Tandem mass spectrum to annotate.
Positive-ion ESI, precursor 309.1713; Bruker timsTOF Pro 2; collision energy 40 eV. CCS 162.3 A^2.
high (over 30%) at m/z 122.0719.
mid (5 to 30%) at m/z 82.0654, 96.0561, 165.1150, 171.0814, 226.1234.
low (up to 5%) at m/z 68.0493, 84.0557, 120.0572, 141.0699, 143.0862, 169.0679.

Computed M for [M+H]+: 309.1713 - 1.0073 = 308.1640
Formula: C18H20N4O, +1.0 ppm, RDBE 11 (one of 24 candidates at 10 ppm).
Observed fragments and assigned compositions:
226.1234 C15H16NO+, loss of C3H5N3
171.0814 C12H11O+, loss of C6H10N4
165.1150 C8H13N4+, loss of C10H8O
141.0699 C11H9+, loss of C7H12N4O
122.0719 C6H8N3+, loss of C12H13NO
120.0572 C6H6N3+, loss of C12H15NO
96.0561 C4H6N3+, loss of C14H15NO
82.0654 C5H8N+, loss of C13H13N3O
68.0493 C4H6N+, loss of C14H15N3O
Fragment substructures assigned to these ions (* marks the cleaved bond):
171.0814 *CCOc1ccc2ccccc2c1
165.1150 *CCNC1CCc2ncnn2C1
122.0719 *C1CCc2ncnn2C1
120.0572 *C1CCc2ncnn2C1
Confirmed: c1ccc2cc(OCCNC3CCc4ncnn4C3)ccc2c1 (C18H20N4O).
